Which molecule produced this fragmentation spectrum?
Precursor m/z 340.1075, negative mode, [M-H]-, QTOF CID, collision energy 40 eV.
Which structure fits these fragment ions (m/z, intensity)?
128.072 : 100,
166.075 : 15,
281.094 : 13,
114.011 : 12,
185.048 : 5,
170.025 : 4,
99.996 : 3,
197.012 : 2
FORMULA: C15H20ClN3O4
SMILES: CN(CC(=O)N1CCC(C(=O)O)CC1)C(=O)c1cc(Cl)cn1C
